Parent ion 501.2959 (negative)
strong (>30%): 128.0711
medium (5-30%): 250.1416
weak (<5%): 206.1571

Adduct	[2M-H]-
Formula	C14H21NO3
Precursor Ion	C28H41N2O6-
Fragments	128.0711 C6H10NO2-
Groups	carboxylic acid, amide, pyrrolidine
Smiles	CC1(C(=O)O)CCN(C(=O)CC2=CCCCC2)C1
Instrument	Bruker timsTOF Pro 2
Collision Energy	60 eV
Ccs	224.8
